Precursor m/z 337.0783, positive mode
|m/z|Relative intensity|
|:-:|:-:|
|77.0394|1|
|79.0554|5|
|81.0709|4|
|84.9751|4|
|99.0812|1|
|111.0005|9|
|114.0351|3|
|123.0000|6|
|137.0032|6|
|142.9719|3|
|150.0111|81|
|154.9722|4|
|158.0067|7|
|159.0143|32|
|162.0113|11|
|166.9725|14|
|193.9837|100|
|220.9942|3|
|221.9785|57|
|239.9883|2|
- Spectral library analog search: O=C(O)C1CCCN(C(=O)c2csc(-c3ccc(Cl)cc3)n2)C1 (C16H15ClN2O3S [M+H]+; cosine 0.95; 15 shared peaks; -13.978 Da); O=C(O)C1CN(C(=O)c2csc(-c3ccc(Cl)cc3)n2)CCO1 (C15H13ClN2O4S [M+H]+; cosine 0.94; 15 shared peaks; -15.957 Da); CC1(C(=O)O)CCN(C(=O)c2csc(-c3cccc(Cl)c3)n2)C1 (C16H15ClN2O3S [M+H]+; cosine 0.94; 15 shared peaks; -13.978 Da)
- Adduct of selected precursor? [M+H]+
- So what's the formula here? C16H17ClN2O2S
- Rings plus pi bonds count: 9
- SMILES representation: CC(NC(=O)c1csc(-c2ccc(Cl)cc2)n1)C1CCCO1
- What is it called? 2-(4-chlorophenyl)-N-[1-(oxolan-2-yl)ethyl]-1,3-thiazole-4-carboxamide
- MS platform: Bruker timsTOF Pro 2
- Energy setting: 60 eV
- Collision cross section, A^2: 178.1
